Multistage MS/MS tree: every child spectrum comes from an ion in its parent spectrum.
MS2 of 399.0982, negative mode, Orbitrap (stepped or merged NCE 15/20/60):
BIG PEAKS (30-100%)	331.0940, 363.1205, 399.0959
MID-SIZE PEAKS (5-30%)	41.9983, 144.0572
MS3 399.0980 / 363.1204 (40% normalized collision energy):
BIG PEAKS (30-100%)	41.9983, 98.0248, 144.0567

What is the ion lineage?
C18H16ClN6O3-, minus ClH gives C18H15N6O3-
Note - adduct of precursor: [M+Cl]-
Which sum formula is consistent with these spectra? C18H16N6O3
Candidate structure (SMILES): O=C(CCc1nc(-c2ccco2)no1)NCc1ccnc(-n2ccnc2)c1
